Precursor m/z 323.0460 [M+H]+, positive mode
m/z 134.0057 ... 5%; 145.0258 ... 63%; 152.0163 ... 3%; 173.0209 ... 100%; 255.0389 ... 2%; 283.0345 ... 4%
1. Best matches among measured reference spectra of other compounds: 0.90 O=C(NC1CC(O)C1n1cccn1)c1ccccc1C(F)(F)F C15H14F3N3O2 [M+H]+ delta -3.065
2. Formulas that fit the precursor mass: C15H9F3N2OS (-0.1 ppm), C9H17ClF2N2O2S2 (-0.2 ppm), C9H17ClFO7P (+0.9 ppm), C10H12F5O4P (-1.9 ppm); 53 CHNOPSFCl formulas within 5 ppm
3. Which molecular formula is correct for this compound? C15H9F3N2OS
4. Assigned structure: c1ccc(C(F)(F)F)c(C(=O)Nc2nc3ccccc3s2)c1
5. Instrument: Orbitrap ID-X
6. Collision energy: NCE 60
